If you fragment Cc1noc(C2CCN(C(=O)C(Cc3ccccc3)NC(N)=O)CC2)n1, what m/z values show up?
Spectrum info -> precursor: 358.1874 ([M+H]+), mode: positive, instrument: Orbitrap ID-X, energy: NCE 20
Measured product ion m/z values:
strong (>30%): 168.113
medium (5-30%): 315.182 163.087 120.081
weak (<5%): 341.161 191.082
